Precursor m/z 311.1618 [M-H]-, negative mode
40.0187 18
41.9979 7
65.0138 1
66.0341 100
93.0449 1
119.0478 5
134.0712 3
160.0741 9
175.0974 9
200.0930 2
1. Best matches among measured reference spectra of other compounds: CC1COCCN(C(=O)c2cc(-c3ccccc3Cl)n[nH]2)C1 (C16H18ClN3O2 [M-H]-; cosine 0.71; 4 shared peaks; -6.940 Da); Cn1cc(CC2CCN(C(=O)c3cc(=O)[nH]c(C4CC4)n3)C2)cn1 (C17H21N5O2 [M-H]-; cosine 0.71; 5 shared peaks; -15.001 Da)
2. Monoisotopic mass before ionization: 312.1699
3. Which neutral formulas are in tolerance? C16H28N2S2 (-1.0 ppm), C13H26F2N2O2S (+2.5 ppm), C16H20N6O (-2.5 ppm), C13H29O6P (-3.5 ppm), C13H29FN2OS2 (-4.7 ppm); 16 CHNOPSFCl formulas within 5 ppm
4. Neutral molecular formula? C16H20N6O
5. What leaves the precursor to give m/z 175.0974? C7H8N2O
6. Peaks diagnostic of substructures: 41.9979 = cyanate
7. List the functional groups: amide, pyrazole
8. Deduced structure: Cc1nn(C)c(C)c1-c1cc(C(=O)NCCn2cccc2)[nH]n1
9. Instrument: Orbitrap ID-X
10. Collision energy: NCE 60%
